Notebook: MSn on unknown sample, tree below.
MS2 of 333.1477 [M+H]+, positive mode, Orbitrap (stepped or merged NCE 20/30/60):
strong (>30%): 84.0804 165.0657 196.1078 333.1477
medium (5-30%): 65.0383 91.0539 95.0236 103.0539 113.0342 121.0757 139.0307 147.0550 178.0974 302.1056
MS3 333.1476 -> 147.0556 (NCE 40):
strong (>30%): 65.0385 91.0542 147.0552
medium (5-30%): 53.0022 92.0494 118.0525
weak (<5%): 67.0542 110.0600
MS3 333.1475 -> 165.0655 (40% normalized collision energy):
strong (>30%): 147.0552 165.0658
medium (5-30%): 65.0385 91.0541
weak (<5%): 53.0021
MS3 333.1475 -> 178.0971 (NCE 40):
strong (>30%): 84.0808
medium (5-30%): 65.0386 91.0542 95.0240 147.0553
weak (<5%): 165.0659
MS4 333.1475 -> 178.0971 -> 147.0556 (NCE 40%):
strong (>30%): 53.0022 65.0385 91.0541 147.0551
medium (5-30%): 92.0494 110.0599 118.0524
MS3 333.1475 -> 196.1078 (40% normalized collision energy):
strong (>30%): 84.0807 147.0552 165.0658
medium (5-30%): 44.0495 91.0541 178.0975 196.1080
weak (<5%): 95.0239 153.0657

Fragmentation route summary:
C17H22ClN4O+ -(C9H15ClN2)-> C8H7N2O+
C17H22ClN4O+ -(C8H10ClN)-> C9H12N3O+ -(CH5N)-> C8H7N2O+
Formula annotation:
C17H21ClN4O
Please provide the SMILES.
C1CC(c2cc(C(=O)NCCc3ccc(Cl)cc3)n[nH]2)N(C)C1
